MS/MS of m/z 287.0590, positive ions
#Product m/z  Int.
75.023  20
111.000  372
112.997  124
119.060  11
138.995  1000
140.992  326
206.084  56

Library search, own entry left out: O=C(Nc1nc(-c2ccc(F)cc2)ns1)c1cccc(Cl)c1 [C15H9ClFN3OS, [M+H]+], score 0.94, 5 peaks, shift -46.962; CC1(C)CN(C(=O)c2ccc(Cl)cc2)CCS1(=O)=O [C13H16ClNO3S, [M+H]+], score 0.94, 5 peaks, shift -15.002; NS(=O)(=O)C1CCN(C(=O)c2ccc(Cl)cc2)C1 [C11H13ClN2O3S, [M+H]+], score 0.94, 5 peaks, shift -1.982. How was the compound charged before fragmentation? [M+H]+. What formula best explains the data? C15H11ClN2O2. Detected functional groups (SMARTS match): amide; lactam; benzene ring; aryl chloride. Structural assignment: O=C1CN(C(=O)c2ccc(Cl)cc2)c2ccccc2N1. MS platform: Bruker timsTOF Pro 2. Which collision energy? 40 eV. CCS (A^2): 163.1.
